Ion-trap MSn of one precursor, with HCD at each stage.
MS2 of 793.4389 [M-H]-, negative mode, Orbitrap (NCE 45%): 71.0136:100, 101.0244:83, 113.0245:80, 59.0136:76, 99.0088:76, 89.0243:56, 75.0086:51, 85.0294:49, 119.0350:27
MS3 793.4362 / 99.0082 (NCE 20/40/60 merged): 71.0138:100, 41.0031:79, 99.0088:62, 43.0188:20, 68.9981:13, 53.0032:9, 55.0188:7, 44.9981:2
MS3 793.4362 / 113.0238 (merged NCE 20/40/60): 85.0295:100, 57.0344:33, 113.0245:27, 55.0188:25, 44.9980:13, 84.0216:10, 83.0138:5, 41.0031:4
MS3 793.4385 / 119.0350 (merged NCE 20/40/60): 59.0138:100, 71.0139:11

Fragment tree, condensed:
C42H65O14-, minus C38H62O11 gives C4H3O3-
C42H65O14-, minus C37H60O11 gives C5H5O3-
C42H65O14-, minus C38H58O10 gives C4H7O4-
{"formula": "C42H66O14", "class": "Lipids and lipid-like molecules / Prenol lipids", "np_class": "Terpenoids; Triterpenoids", "name": "Zingibroside R1", "smiles": "CC1(C)CCC2(C(=O)O)CCC3(C)C(=CCC4C5(C)CCC(OC6OC(C(=O)O)C(O)C(O)C6OC6OC(CO)C(O)C(O)C6O)C(C)(C)C5CCC43C)C2C1"}
